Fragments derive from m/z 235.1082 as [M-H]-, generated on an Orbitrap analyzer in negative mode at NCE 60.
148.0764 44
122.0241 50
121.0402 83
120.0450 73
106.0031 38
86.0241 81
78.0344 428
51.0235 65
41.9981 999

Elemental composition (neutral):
C12H16N2O3
Give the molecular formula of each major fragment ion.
121.0402 C6H5N2O-; 78.0344 C5H4N-; 41.9981 CNO-
Are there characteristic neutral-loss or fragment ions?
41.9981 = cyanate
2D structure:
CC(C)C(C)(NC(=O)c1cccnc1)C(=O)O
